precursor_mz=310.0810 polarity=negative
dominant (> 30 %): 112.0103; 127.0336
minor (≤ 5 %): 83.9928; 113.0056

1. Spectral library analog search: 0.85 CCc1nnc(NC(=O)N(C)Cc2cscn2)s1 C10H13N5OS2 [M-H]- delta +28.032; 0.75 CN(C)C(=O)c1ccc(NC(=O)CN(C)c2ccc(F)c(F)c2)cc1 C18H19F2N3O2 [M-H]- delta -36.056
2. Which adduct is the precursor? [M-H]-
3. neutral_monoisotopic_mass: 311.0875
4. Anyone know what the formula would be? C12H17N5OS2
5. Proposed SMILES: CN(Cc1cscn1)C(=O)Nc1nnc(C(C)(C)C)s1
6. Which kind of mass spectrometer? Bruker timsTOF Pro 2
7. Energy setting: 60 eV
8. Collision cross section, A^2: 178.2
